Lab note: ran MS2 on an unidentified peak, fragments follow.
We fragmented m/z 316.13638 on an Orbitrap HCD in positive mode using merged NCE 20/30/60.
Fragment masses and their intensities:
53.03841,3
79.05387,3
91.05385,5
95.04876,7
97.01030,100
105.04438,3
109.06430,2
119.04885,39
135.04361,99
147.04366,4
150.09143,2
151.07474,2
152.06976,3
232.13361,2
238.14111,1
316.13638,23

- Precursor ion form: [M+H]+
- Identify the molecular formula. C18H21NO2S
- Suggested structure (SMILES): Cc1ccccc1C(=O)N(Cc1cccs1)C1CCOCC1
